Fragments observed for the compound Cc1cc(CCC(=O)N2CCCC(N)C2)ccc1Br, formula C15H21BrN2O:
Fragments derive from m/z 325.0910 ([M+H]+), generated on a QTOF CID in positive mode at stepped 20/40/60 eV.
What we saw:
84.081:999 308.065:187 325.091:171 182.981:88 118.078:59 117.070:37 196.996:32 104.062:25
Ion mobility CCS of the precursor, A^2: 162.6
